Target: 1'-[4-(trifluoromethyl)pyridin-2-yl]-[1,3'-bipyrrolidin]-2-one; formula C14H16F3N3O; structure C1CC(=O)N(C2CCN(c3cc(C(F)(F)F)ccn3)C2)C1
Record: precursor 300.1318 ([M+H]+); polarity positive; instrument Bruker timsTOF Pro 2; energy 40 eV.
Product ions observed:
Intense (above 30% of base peak): [175.048 [C7H6F3N2+], 215.080 [C10H10F3N2+]]
Moderate (5-30%): [110.097 [C7H12N+], 126.092 [C7H12NO+], 138.092 [C8H12NO+], 146.022 [C6H3F3N+], 173.033 [C7H4F3N2+], 187.048 [C8H6F3N2+], 200.056 [C9H7F3N2+], 213.064 [C10H8F3N2+], 254.091 [C12H11F3N3+], 300.132 [C14H17F3N3O+]]
CCS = 163.2
